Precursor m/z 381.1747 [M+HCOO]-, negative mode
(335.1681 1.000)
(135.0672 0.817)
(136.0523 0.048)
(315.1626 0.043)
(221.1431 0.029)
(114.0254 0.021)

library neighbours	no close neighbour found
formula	C17H22F2N4O
fragments	335.1681 C17H21F2N4O-; 315.1626 C17H20FN4O-; 135.0672 C6H7N4-
neutral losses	CH2O2 (formic acid from the adduct) to 335.1681
smiles	Cn1cc(CNC(=O)NC(c2ccc(F)cc2F)C(C)(C)C)cn1
instrument	Bruker timsTOF Pro 2
collision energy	stepped 20/40/60 eV
ccs	190.5
